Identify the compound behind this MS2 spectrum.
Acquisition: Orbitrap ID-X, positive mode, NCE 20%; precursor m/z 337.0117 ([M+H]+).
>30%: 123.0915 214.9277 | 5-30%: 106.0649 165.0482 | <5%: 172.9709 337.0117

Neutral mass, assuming [M+H]+: 337.0117 - 1.0073 = 336.0044 Da.
The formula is C13H13BrN4S (0.0 ppm, RDBE 9).
Main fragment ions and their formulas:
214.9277 C6H4BrN2S+, loss of C7H10N2
172.9709 C5H6BrN2+, loss of C8H8N2S
165.0482 C8H9N2S+, loss of C5H5BrN2
106.0649 C7H8N+, loss of C6H6BrN3S
Output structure SC(=NCCc1ccccn1)Nc1ccc(Br)cn1, formula C13H13BrN4S.
